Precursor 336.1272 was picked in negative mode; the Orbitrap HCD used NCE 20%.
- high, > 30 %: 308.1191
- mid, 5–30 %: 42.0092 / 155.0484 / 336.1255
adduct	[M-H]-
candidate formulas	C17H23NO4S (-0.9 ppm), C11H24N5O3PS (+2.2 ppm), C14H21F2NO6 (+2.3 ppm); 25 CHNOPSFCl formulas within 5 ppm
formula	C17H23NO4S
precursor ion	C17H22NO4S-
